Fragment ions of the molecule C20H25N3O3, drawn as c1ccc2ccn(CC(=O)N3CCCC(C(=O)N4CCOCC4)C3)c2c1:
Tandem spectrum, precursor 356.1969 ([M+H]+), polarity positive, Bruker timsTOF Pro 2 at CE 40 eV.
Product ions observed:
x=88.0757 y=3
x=112.0757 y=3
x=124.0759 y=2
x=130.0656 y=100
x=132.0807 y=2
x=144.0812 y=6
x=152.0709 y=8
x=170.0605 y=3
x=211.1445 y=11
x=241.1339 y=3
Ion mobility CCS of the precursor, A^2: 183.5
